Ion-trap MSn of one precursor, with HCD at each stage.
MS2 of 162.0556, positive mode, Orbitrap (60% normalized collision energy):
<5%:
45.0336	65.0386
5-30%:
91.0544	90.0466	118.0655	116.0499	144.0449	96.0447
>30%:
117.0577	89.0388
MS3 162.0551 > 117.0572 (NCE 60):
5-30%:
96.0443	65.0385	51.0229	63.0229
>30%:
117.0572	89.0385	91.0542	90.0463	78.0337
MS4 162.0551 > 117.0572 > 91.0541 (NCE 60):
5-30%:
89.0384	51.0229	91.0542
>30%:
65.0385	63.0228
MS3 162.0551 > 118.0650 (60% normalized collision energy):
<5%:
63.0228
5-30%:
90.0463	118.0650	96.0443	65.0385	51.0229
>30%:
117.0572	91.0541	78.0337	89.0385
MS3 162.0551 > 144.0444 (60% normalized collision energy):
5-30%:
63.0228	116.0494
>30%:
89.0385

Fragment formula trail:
C9H8NO2+ -(CHO2)-> C8H7N+ -(CN)-> C7H7+
C9H8NO2+ -(CO2)-> C8H8N+
C9H8NO2+ -(H2O)-> C9H6NO+
adduct	[M+H]+
formula	C9H7NO2
smiles	c1cccc2c(C(=O)O)ccn12
name	Indolizine-1-carboxylic acid
